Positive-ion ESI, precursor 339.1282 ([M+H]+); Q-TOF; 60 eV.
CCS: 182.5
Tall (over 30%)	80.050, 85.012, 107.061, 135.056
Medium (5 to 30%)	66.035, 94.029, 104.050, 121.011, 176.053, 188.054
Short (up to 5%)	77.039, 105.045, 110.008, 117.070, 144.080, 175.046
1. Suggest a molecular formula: C18H18N4OS
2. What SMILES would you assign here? Cc1ncc(C(=O)NCCc2csc(-c3ccccc3)n2)c(C)n1
